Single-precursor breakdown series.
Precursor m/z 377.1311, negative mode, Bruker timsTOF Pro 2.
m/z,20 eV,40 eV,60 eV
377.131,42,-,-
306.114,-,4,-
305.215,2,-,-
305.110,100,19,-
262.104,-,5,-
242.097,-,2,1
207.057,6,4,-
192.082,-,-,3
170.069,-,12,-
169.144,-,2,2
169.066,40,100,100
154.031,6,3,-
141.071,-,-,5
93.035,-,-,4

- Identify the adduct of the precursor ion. [M-H]-
- Which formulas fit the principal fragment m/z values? 169.066 C12H9O-
- Which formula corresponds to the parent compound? C22H19FN2O3
- Annotated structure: CC(Oc1ccc(-c2ccccc2)cc1)C(=O)Nc1ccc(F)c(C(N)=O)c1
- State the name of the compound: 5-(2-{[1,1'-biphenyl]-4-yloxy}propanamido)-2-fluorobenzamide
